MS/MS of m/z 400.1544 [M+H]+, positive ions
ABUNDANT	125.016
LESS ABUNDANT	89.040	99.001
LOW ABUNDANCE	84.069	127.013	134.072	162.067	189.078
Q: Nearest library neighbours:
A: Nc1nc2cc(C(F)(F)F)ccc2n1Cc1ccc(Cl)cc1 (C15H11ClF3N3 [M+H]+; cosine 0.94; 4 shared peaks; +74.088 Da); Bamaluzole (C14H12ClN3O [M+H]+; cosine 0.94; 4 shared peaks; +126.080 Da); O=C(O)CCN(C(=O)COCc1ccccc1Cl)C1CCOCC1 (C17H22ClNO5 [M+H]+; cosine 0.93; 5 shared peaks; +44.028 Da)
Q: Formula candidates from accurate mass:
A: C20H22ClN5O2 (+2.3 ppm), C21H17N7O2 (+6.9 ppm), C14H27ClFN5O3S (-9.0 ppm); 116 CHNOPSFCl formulas within 10 ppm
Q: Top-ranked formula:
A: C20H22ClN5O2
Q: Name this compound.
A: 4-{4-[(4-chlorophenyl)methyl]piperazine-1-carbonyl}-1,6-dimethyl-1H,2H,3H-pyrazolo[3,4-b]pyridin-3-one
Q: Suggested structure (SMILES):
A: c12nc(C)cc(C(=O)N3CCN(Cc4ccc(Cl)cc4)CC3)c1c(=O)[nH]n2C
Q: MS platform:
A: Bruker timsTOF Pro 2
Q: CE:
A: 60 eV
Q: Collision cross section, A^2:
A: 196.0
